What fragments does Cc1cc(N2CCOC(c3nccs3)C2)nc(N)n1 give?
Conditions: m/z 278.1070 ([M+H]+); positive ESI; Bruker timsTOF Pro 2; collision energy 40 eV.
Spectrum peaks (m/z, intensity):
intense [above 30% of base peak]: 151.062 [C6H7N4O+]; 151.099 [C7H11N4+]; 179.094 [C8H11N4O+]; 193.109 [C9H13N4O+]. moderate [5-30%]: 108.056 [C5H6N3+]; 110.006 [C5H4NS+]; 124.087 [C6H10N3+]; 137.083 [C6H9N4+]; 149.083 [C7H9N4+]; 175.033; 207.071 [C9H11N4S+]; 278.108 [C12H16N5OS+].
